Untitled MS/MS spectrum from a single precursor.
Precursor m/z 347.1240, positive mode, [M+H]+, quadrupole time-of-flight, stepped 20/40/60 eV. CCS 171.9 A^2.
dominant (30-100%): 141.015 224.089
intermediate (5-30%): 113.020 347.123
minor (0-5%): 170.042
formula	C15H20F2N2O3S
rdbe	6
groups	amide; sulfonamide; benzene ring; piperidine; aryl fluoride
smiles	C1CN(C(=O)c2ccc(F)cc2F)CCC1N(C)S(=O)(=O)CC
